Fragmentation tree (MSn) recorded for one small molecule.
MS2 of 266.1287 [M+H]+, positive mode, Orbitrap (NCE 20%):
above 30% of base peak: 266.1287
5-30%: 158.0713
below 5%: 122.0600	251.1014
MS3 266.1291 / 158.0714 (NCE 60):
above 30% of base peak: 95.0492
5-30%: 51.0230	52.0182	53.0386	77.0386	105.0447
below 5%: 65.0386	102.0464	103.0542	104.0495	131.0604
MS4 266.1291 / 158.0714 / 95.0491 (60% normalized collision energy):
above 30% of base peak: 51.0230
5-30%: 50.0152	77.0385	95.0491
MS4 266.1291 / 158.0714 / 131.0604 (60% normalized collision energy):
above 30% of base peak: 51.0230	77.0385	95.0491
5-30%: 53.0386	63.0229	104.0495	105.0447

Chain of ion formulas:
C16H16N3O+, minus C7H8O gives C9H8N3+, minus CHN gives C8H7N2+
Question: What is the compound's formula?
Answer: C16H15N3O
Question: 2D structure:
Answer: c1ccccc1-n1ccc(Nc2ccc(OC)cc2)n1
